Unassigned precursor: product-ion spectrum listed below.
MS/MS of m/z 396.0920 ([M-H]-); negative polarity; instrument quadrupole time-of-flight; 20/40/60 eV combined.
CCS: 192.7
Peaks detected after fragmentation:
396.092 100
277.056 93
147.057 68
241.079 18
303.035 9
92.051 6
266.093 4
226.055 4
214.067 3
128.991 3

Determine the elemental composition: C21H17ClFN3O2. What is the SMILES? Cc1ccc(NC(=O)Nc2ccccc2)cc1NC(=O)c1ccc(F)cc1Cl.
